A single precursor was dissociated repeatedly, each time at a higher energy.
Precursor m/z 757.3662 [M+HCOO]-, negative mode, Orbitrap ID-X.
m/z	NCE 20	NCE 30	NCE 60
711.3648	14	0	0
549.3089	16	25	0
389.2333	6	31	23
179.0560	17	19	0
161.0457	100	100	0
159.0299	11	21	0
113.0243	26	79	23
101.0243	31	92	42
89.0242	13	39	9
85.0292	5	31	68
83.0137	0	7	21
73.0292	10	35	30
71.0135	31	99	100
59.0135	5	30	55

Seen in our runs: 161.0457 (C6H9O5-) tops the low-energy scan, 71.0135 (C3H3O2-) tops the high-energy scan.
Exercise: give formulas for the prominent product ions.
549.3089 C30H45O9-, 389.2333 C23H33O5-, 179.0560 C6H11O6-, 161.0457 C6H9O5-, 159.0299 C6H7O5-, 113.0243 C5H5O3-, 101.0243 C4H5O3-, 89.0242 C3H5O3-
Molecular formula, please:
C36H56O14
Deduced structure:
COC1C(O)C(C)OC(OC2C(CO)OC(OC3CC(O)C4(C)C(CCC5C4CCC4(C)C(C6=CC(=O)OC6)CCC54O)C3)C(O)C2O)C1O
